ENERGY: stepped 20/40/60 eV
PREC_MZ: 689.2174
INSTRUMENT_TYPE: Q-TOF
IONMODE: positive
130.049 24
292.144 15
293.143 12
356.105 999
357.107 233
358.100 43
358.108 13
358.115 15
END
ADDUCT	[2M+Na]+
NEUTRAL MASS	333.1147
FORMULA	C16H19N3O3S
SMILES	CC(=O)Nc1cc(C)c(S(=O)(=O)Nc2ccc(C)cn2)c(C)c1
